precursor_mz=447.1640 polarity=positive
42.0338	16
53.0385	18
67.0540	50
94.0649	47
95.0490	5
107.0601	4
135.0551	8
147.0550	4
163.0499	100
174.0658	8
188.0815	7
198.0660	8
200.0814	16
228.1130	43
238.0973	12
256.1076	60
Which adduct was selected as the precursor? [M+H]+. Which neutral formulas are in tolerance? C22H21F3N4O3 (+0.3 ppm), C16H22F3N8O2P (+2.6 ppm), C17H31ClO11 (+2.8 ppm); 120 CHNOPSFCl formulas within 5 ppm. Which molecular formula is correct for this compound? C22H21F3N4O3. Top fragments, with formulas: 256.1076 C14H14N3O2+; 238.0973 C14H12N3O+; 228.1130 C13H14N3O+; 200.0814 C11H10N3O+; 94.0649 C6H8N+; 67.0540 C5H7+; 53.0385 C4H5+; 42.0338 C2H4N+. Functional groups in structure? amide, methoxy, benzene ring, piperidine, furan, trifluoromethyl. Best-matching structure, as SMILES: COc1ccc(C(F)(F)F)cc1NC(=O)C1CCCN(c2ccc(-c3ccco3)nn2)C1. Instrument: Orbitrap ID-X. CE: NCE 60%.
